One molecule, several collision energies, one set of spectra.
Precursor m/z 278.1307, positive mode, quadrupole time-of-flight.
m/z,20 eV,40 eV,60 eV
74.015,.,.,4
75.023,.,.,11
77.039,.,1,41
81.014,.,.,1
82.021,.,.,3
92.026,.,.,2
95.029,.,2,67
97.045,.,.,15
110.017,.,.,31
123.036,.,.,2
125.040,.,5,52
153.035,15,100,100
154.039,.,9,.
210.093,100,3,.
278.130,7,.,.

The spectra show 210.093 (C11H13FNO2+) as the strongest signal at low energy, with 153.035 (C8H6FO2+) taking its place at high energy.
Precursor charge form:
[M+H]+
State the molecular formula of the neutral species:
C14H16FN3O2
Candidate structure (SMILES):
COc1ccc(C(=O)NCCCn2ccnc2)cc1F
